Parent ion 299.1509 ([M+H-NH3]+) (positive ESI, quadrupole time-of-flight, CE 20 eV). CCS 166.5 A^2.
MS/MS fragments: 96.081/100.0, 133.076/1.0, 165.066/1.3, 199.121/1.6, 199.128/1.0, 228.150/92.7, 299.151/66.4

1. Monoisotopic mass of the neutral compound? 315.1695
2. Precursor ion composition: C16H19N4O2+
3. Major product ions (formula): 228.150 C14H18N3+; 96.081 C6H10N+
4. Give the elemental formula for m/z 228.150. C14H18N3+
5. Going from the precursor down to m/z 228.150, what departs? C2HNO2
6. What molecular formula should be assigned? C16H21N5O2
7. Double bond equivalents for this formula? 9
8. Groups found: amide, imide, tertiary amine, urea, benzene ring, piperidine, imidazole
9. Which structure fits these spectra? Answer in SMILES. NC(=O)NC(=O)CN1CCC(Cc2nc3ccccc3[nH]2)CC1
